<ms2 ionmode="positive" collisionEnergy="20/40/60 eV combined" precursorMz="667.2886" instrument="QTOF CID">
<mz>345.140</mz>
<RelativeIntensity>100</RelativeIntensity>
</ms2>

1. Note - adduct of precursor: [2M+Na]+
2. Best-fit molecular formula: C14H21F3N2O3
3. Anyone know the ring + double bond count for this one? 4
